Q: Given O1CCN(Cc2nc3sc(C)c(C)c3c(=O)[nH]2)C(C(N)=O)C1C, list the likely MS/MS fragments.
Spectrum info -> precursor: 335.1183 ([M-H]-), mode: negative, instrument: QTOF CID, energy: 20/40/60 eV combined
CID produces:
151.010 (10), 152.018 (13), 178.022 (10), 191.028 (3), 192.036 (13), 193.044 (52), 204.025 (5), 218.038 (2), 220.055 (80), 232.055 (3), 245.063 (2), 246.070 (3), 250.066 (8), 290.097 (5), 335.118 (100)
